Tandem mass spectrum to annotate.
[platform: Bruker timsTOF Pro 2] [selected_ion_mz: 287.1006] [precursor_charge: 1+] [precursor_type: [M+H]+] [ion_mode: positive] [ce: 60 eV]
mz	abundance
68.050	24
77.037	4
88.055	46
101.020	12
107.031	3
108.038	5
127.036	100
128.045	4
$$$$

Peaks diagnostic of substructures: 77.037 = phenyl
Identify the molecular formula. C13H13F3N2O2
Predicted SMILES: NC(=O)C1CC(F)CN1C(=O)Cc1ccc(F)cc1F
